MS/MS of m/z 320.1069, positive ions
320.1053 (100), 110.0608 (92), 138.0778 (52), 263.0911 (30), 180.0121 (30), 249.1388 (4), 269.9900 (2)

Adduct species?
[M+H]+
Neutral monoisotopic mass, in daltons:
319.0991
Formula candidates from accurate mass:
C9H16F3N3O6 (+1.6 ppm), C15H17N3O3S (+1.8 ppm), C10H18ClN7OS (+4.4 ppm), C13H14FN7S (-6.0 ppm), C17H15F2NO3 (-7.4 ppm); 60 CHNOPSFCl formulas within 10 ppm
What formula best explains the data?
C15H17N3O3S
The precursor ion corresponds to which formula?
C15H18N3O3S+
Annotate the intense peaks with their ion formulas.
180.0121 C8H6NO2S+; 138.0778 C7H10N2O+; 110.0608 C6H8NO+
Which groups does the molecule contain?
lactam, nitrile, sulfonamide, benzene ring, piperidine
Tentative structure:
Cc1cc(S(=O)(=O)N2CCCC3C(=O)NCC32)ccc1C#N
Substance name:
4-{[(4aR,7aS)-5-oxo-octahydro-1H-pyrrolo[3,4-b]pyridin-1-yl]sulfonyl}-2-methylbenzonitrile
MS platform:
Bruker timsTOF Pro 2
CE:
20 eV
Collision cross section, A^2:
254.8
